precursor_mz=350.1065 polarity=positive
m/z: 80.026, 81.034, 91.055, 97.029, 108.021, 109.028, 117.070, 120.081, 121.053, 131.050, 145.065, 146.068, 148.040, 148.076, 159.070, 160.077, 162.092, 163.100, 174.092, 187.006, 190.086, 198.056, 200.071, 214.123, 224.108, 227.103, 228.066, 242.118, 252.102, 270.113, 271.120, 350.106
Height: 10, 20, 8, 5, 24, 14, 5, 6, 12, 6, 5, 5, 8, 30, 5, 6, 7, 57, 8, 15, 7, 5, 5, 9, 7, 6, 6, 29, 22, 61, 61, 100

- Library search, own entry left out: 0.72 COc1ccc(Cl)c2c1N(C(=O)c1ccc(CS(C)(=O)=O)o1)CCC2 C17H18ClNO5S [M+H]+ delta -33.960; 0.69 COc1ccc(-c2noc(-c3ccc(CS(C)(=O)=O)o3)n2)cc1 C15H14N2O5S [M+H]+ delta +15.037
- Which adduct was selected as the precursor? [M+H]+
- Give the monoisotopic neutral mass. 349.0984
- Candidate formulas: C14H21Cl2F4N (+1.4 ppm), C17H19NO5S (+2.4 ppm), C23H12FN3 (-6.6 ppm), C10H16FN7O4S (+6.8 ppm); 86 CHNOPSFCl formulas within 10 ppm
- Assigned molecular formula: C17H19NO5S
- Calculate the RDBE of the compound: 9
- Output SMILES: CC1(C)Cc2cccc(NC(=O)c3ccc(CS(C)(=O)=O)o3)c2O1
- MS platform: Bruker timsTOF Pro 2
- Which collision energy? 20/40/60 eV combined
- CCS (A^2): 183.1
